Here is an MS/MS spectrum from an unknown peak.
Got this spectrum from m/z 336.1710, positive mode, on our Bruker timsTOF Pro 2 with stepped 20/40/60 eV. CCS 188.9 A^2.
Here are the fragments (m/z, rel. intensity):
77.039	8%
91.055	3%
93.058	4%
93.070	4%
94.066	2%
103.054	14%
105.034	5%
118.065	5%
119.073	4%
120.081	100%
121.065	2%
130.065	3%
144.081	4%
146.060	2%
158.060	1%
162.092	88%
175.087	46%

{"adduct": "[M+H]+", "formula": "C20H21N3O2", "groups": "amide; secondary amine; benzene ring", "smiles": "CC(=O)Nc1cccc(C(C)NCc2cc(-c3ccccc3)on2)c1"}
